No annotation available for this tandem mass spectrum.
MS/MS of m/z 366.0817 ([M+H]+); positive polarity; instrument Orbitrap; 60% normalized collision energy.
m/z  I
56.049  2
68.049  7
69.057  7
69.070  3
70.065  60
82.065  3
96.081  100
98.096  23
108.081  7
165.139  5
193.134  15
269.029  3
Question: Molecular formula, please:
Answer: C16H20BrN3O2
Question: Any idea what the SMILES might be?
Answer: C1CN(C2CCN(C3CC3)C2=O)CC1Oc1ccncc1Br
